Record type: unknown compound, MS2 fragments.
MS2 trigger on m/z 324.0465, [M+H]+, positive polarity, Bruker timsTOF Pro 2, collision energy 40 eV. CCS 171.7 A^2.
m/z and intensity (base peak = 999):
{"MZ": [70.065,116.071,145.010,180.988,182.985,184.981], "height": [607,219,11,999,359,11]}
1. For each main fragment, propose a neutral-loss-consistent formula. 180.988 C9H6ClS+, 116.071 C5H10NO2+, 70.065 C4H8N+
2. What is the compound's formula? C15H14ClNO3S
3. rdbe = 9
4. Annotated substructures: carboxylic acid; amide; benzene ring; pyrrolidine; thiophene; aryl chloride
5. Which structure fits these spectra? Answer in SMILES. O=C(O)C1CCCN1C(=O)Cc1csc2ccc(Cl)cc12
